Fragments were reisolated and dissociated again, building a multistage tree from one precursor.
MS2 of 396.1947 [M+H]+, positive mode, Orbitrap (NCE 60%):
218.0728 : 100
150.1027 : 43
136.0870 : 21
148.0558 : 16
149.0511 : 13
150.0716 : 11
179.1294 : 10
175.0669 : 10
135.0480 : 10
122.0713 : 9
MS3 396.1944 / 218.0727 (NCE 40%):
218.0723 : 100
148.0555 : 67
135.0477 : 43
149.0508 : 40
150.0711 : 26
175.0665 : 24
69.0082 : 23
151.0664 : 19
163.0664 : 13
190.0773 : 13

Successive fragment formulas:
C20H23FN7O+, minus C9H14N4 gives C11H9FN3O+
{"formula": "C20H22FN7O", "smiles": "n1ccc(C2CCCN(C(=O)Nc3cc(C)n(-c4cccc(F)c4)n3)C2)nc1N"}
